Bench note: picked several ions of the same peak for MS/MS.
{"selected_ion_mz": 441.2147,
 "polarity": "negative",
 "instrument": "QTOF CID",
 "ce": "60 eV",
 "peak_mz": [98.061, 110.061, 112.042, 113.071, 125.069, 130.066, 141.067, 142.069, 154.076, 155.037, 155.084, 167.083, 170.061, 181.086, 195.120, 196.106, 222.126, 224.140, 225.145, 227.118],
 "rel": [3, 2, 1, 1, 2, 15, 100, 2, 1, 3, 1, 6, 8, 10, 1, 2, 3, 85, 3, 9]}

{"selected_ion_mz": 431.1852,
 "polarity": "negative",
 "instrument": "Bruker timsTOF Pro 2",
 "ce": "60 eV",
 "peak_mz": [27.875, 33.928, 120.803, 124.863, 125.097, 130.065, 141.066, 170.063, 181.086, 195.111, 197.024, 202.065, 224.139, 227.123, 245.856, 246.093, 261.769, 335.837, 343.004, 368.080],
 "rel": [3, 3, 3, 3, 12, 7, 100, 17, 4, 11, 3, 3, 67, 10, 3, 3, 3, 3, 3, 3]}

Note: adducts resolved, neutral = 396.2165 from 441.2147 as [M+HCOO]-; 396.2158 from 431.1852 as [M+Cl]-.
Question: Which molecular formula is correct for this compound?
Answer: C22H28N4O3
Question: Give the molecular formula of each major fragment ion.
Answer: from the [M+HCOO]- precursor, 227.118 C14H15N2O-, 224.140 C11H18N3O2-, 170.061 C11H8NO-, 141.067 C6H9N2O2-, 130.066 C9H8N-
Question: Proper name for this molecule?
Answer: N-cyclopropyl-2-(3-methyl-1H-indol-1-yl)-N-(2-{[(2S)-1-methyl-5-oxopyrrolidin-2-yl]formamido}ethyl)acetamide
Question: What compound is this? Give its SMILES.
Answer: Cc1cn(CC(=O)N(CCNC(=O)C2CCC(=O)N2C)C2CC2)c2ccccc12
